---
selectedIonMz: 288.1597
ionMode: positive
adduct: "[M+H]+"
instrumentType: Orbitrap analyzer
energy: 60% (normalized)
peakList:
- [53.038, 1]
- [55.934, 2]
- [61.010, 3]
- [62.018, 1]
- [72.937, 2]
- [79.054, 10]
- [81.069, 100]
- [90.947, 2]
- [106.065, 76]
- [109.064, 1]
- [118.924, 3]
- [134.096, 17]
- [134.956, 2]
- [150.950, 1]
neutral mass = 287.1521
precursor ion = C17H22NO3+
fragments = 134.096 C9H12N+, 106.065 C7H8N+, 81.069 C6H9+
formula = C17H21NO3
rdbe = 8
groups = carboxylic acid; amide; benzene ring
smiles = O=C(O)C1CCC(C(=O)N2CCCc3ccccc32)CC1
